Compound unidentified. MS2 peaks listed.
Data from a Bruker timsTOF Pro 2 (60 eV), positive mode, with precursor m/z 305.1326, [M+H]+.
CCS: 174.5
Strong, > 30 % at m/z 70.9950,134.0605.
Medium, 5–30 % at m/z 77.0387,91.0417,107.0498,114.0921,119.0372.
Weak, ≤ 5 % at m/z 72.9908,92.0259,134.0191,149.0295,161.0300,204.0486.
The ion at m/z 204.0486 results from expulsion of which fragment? C5H11NO
List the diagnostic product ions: 77.0387 = phenyl
So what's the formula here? C16H20N2O2S
Note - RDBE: 8
What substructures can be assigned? alcohol, methoxy, tertiary amine, benzene ring, piperidine, thiazole
Canonical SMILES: COc1cccc(-c2nc(CN3CCCC(O)C3)cs2)c1
